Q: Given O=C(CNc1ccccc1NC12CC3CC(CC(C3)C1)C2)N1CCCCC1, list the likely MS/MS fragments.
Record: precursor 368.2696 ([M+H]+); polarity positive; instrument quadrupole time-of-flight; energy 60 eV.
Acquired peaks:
mz <- c(77.040, 79.055, 81.071, 91.055, 93.071, 107.086, 135.117, 255.186)
intensity <- c(0.079, 0.142, 0.049, 0.070, 0.260, 0.203, 1.000, 0.059)
annotation <- c("C6H5+", "C6H7+", "C6H9+", "C7H7+", "C7H9+", "C8H11+", "C10H15+", "C17H23N2+")
